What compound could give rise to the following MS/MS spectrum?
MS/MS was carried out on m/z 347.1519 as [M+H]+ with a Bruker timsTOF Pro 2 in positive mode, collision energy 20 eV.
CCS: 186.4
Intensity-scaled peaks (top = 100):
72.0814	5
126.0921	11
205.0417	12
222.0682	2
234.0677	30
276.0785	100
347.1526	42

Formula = C17H19FN4O3
Smiles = O=C(NCCC(=O)N1CCCC1)c1nn(-c2ccccc2F)cc1O
Name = 1-(2-fluorophenyl)-4-hydroxy-N-[3-oxo-3-(pyrrolidin-1-yl)propyl]-1H-pyrazole-3-carboxamide
